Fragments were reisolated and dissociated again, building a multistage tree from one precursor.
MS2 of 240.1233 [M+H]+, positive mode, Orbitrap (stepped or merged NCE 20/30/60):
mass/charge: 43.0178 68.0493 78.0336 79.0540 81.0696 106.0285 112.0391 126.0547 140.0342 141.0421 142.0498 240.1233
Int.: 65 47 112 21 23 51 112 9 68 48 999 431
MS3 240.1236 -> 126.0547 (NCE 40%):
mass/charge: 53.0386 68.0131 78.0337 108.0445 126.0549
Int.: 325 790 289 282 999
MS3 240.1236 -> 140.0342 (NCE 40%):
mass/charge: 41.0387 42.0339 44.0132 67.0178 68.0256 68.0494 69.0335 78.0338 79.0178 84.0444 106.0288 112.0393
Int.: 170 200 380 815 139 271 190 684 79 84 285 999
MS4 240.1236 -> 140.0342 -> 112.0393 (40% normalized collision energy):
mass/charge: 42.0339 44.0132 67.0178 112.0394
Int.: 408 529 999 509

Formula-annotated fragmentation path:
C12H18NO4+ -(C6H10O2)-> C6H8NO2+
C12H18NO4+ -(C6H12O)-> C6H6NO3+ -(CO)-> C5H6NO2+
1. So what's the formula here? C12H17NO4
2. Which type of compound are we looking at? Pyridines and derivatives / Hydropyridines
3. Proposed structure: Cc1cc2c(c(=O)[nH]1)OC(C(O)CC(C)C)O2
4. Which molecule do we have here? Dihydroisoflavipucine
5. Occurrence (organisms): Aspergillus terreus
